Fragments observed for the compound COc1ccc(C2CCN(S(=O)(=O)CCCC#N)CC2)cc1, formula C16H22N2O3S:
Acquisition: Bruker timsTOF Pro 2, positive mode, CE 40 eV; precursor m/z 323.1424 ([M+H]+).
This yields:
68.050 61 C4H6N+
82.065 61 C5H8N+
83.073 100 C5H9N+
84.081 60 C5H10N+
147.081 22 C10H11O+
148.088 14 C10H12O+
161.038 27 C5H9N2O2S+
190.123 12 C12H16NO+
CCS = 175.3
